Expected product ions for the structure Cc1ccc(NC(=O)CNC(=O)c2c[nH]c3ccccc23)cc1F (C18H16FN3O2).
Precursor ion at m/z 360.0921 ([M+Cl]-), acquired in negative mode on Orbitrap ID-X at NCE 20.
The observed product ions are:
|m/z|相対強度|
|---:|---:|
|324.115|88|
|207.058|100|
|116.051|9|
